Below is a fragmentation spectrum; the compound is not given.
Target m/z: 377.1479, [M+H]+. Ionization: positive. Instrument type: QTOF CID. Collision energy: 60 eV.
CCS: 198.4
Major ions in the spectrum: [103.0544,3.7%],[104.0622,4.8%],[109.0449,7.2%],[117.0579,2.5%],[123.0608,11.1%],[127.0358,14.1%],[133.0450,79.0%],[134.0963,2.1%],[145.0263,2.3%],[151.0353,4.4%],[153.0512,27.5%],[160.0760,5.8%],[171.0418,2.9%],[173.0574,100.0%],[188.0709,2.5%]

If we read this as [M+H]+, the neutral should be 377.1479 - 1.0073 = 376.1406 Da.
114 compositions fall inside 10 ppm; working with C20H19F3N2O2 (+2.0 ppm; RDBE 11).
Given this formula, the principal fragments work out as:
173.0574 C9H8F3+, loss of C11H12N2O2
160.0760 C10H10NO+, loss of C10H10F3NO
153.0512 C9H7F2+, loss of C11H13FN2O2
151.0353 C9H5F2+, loss of C11H15FN2O2
133.0450 C9H6F+, loss of C11H14F2N2O2
127.0358 C7H5F2+, loss of C13H15FN2O2
123.0608 C8H8F+, loss of C12H12F2N2O2
104.0622 C8H8+, loss of C12H12F3N2O2
103.0544 C8H7+, loss of C12H13F3N2O2
For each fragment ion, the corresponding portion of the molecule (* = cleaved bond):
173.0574 *Cc1ccc(C(F)(F)F)cc1C
160.0760 *c1ccc2c(c1)NC(=O)C2(C)C
104.0622 *Cc1ccc(*)cc1C
103.0544 *Cc1ccc(*)cc1C
Final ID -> FC(F)(F)c1ccc(CNC(=O)c2ccc3c(c2)NC(=O)C3(C)C)c(C)c1 | C20H19F3N2O2
